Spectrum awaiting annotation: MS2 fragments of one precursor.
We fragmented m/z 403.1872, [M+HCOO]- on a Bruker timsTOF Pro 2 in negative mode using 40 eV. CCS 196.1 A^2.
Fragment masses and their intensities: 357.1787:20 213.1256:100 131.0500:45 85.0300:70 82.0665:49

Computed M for [M+HCOO]-: 403.1872 - 44.9982 = 358.1890
Taking C20H26N2O4 from the 54 candidates at 10 ppm (-0.7 ppm error, RDBE 9).
Diagnostic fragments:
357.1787 C20H25N2O4-, loss of formic acid from the adduct (CH2O2)
213.1256 C10H17N2O3-, loss of C11H10O3
131.0500 C9H7O-, loss of C12H20N2O5
85.0300 C4H5O2-, loss of C17H22N2O4
82.0665 C5H8N-, loss of C16H19NO6
Cleavage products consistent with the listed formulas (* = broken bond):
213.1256 *NC(=O)N1CC(C)(C)OC2(CCOC2)C1
131.0500 *c1c(C)oc2ccccc12
85.0300 *OC1(*)CCOC1
Answer: C20H26N2O4, c1ccc2oc(C)c(CNC(=O)N3CC(C)(C)OC4(CCOC4)C3)c2c1
